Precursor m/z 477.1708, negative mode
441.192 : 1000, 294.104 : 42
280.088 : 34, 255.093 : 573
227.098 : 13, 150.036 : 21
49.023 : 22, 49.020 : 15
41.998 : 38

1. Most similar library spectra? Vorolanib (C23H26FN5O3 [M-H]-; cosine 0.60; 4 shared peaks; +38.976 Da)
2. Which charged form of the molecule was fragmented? [M+Cl]-
3. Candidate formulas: C23H27FN4O4 (-0.5 ppm), C23H33ClF2N2S (-1.6 ppm), C19H34F3N2O2PS (-3.8 ppm); 77 CHNOPSFCl formulas within 5 ppm
4. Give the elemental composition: C23H27FN4O4
5. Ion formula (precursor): C23H27ClFN4O4-
6. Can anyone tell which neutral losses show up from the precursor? ClH (hydrogen chloride) to 441.192
7. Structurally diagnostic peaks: 41.998 = cyanate
8. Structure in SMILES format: Cc1[nH]c(C=C2C(=O)Nc3ccc(F)cc32)c(C)c1C(=O)NCC(O)CN1CCOCC1
9. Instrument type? Orbitrap ID-X, MSn scans merged into one pseudo-MS2
10. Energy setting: merged NCE 15/20/40/60
